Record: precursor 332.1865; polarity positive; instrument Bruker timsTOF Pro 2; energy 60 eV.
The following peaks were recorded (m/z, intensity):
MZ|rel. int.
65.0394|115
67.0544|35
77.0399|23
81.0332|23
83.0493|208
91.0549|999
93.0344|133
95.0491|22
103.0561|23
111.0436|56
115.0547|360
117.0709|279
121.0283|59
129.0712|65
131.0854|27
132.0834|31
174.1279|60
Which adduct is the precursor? [M+H]+
Based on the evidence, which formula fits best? C19H25NO4
Write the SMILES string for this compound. O=C(C1=CC(O)C(O)C(O)C1)N1CCCCCC1c1ccccc1
What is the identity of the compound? (1R,2S,3R)-5-(2-phenylazepane-1-carbonyl)cyclohex-4-ene-1,2,3-triol
